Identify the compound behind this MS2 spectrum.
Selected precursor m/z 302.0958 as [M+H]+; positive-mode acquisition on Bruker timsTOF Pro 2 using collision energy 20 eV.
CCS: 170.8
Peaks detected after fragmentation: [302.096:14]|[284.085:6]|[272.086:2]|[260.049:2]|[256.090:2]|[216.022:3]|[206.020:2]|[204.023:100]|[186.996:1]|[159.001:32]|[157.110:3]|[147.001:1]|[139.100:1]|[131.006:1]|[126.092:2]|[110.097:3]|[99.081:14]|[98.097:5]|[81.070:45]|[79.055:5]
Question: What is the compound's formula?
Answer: C14H17ClFNO3
Question: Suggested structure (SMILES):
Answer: Clc1ccc(OCC(=O)NC(C)(CO)C2CC2)cc1F
